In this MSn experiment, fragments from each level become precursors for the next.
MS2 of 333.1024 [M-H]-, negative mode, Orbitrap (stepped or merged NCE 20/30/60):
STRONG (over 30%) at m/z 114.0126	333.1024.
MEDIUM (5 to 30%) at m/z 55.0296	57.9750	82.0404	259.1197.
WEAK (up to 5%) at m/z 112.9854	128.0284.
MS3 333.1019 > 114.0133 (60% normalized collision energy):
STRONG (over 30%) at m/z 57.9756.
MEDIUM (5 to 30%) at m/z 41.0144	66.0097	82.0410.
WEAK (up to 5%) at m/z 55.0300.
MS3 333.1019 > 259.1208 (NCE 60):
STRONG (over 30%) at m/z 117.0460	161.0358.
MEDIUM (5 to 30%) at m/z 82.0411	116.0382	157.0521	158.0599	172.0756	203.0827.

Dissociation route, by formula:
C15H17N4O3S- -(C12H13NO3)-> C3H4N3S-
Neutral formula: C15H18N4O3S. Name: isopropyl 3-({[(4-methyl-4H-1,2,4-triazol-3-yl)sulfanyl]acetyl}amino)benzoate. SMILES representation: CC(C)OC(=O)c1cccc(NC(=O)CSc2nncn2C)c1.
